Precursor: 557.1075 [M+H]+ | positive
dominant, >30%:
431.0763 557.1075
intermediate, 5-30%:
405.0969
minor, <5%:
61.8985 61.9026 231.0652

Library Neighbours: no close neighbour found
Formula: C30H20O11
Groups: ketone; phenol; benzene ring
Name: 3'-Hydroxy-Volkensiflavon
Smiles: O=C1c2c(O)cc(O)cc2OC(c2ccc(O)c(O)c2)C1c1c(O)cc(O)c2c(=O)cc(-c3ccc(O)cc3)oc12
Reported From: Garcinia nervosa
Instrument: Orbitrap ID-X
Collision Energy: NCE 20%
